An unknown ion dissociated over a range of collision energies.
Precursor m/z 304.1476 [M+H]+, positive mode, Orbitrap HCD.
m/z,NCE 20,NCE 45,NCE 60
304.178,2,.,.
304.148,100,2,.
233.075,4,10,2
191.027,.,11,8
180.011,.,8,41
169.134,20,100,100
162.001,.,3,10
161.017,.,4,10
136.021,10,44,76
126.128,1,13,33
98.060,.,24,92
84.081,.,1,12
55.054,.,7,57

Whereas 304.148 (C16H22N3OS+) is the most intense fragment under gentle conditions, 169.134 (C9H17N2O+) prevails under harsh ones.
{"fragments": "233.075 C12H13N2OS+, 191.027 C9H7N2OS+, 169.134 C9H17N2O+, 161.017 C8H5N2S+, 136.021 C7H6NS+, 126.128 C8H16N+, 98.060 C5H8NO+, 84.081 C5H10N+", "formula": "C16H21N3OS", "smiles": "O=C(NCCCCN1CCCC1)c1nc2ccccc2s1"}
